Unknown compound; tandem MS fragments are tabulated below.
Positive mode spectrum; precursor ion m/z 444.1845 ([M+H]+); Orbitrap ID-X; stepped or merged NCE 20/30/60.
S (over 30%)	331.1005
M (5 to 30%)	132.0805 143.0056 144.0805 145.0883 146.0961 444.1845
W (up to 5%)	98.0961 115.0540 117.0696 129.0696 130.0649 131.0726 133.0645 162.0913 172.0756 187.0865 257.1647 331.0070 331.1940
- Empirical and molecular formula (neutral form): C24H27ClFN3O2
- Any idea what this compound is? N-[(2-CHLORO-4-FLUOROPHENYL)METHYL]-2-[1-(PIPERIDINE-1-CARBONYL)-1,2,3,4-TETRAHYDROISOQUINOLIN-2-YL]ACETAMIDE
- SMILES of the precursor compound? O=C(CN1CCc2ccccc2C1C(=O)N1CCCCC1)NCc1ccc(F)cc1Cl
